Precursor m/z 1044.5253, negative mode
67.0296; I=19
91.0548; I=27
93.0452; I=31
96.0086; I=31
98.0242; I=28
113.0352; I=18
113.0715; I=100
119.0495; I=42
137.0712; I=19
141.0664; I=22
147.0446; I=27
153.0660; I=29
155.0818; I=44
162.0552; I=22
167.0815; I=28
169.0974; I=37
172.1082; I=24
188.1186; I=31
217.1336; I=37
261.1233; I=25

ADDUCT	[M-H]-
FORMULA	C50H71N13O12
SMILES	CCC(C)C(NC(=O)C(Cc1ccc(O)cc1)NC(=O)C(NC(=O)C(CCCN=C(N)N)NC(=O)C(N)CC(=O)O)C(C)C)C(=O)NC(Cc1cnc[nH]1)C(=O)N1CCCC1C(=O)NC(Cc1ccccc1)C(=O)O
NAME	Angiotensin ii
INSTRUMENT	Orbitrap ID-X, MSn scans merged into one pseudo-MS2
COLLISION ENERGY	stepped or merged NCE 20/30/40/60
